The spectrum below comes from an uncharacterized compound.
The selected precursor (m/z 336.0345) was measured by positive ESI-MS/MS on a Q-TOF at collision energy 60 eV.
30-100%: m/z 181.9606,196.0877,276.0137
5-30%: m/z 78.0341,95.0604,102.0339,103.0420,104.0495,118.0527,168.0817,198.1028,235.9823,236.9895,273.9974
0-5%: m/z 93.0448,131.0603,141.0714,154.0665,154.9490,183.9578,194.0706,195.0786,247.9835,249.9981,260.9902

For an [M+H]+ ion, the uncharged species has mass 336.0345 - 1.0073 = 335.0272 Da.
Allowing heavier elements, C14H14BrN3O2 fits at +0.8 ppm (RDBE 9).
What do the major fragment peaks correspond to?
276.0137 C12H11BrN3+, loss of C2H4O2
273.9974 C12H9BrN3+, loss of C2H6O2
249.9981 C10H9BrN3+, loss of C4H6O2
235.9823 C9H7BrN3+, loss of C5H8O2
198.1028 C12H12N3+, loss of C2H3BrO2
196.0877 C12H10N3+, loss of C2H5BrO2
194.0706 C12H8N3+, loss of C2H7BrO2
154.9490 C6H4Br+, loss of C8H11N3O2
93.0448 C5H5N2+, loss of C9H10BrNO2
Annotation: COC(=O)C1CCn2c(nnc2-c2ccccc2Br)C1, C14H14BrN3O2
Alternative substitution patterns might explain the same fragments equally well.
